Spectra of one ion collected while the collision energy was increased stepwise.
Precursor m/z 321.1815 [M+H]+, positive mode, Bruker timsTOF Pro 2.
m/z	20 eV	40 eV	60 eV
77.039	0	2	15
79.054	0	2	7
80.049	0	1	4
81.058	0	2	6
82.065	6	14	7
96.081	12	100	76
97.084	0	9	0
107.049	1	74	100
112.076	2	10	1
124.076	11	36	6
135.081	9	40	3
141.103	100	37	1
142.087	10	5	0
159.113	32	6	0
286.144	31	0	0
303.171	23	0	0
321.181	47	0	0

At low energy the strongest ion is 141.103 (C7H13N2O+), but at high energy 107.049 (C7H7O+) outgrows it.
1. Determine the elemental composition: C17H24N2O4
2. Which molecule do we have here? 2-{1-[2-(4-ethoxyphenyl)acetyl]-3-hydroxypiperidin-3-yl}acetamide
3. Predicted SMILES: C(C(N)=O)C1(O)CCCN(C(=O)Cc2ccc(OCC)cc2)C1
